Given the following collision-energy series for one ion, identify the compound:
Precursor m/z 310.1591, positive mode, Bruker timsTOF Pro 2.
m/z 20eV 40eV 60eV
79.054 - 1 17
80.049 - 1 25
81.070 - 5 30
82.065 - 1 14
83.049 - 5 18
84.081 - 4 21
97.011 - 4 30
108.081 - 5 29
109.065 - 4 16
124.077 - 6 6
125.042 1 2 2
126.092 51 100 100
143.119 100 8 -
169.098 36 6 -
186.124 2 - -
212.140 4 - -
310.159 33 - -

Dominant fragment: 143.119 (C7H15N2O+) at low energy, 126.092 (C7H12NO+) at high energy.
Fragmented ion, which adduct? [M+H]+. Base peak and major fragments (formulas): 169.098 C8H13N2O2+; 143.119 C7H15N2O+; 126.092 C7H12NO+; 109.065 C7H9O+; 108.081 C7H10N+; 97.011 C5H5S+; 84.081 C5H10N+; 83.049 C5H7O+. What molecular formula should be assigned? C15H23N3O2S. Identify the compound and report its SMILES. CC(Cc1ccsc1)NC(=O)N1CCCC(CC(N)=O)C1.
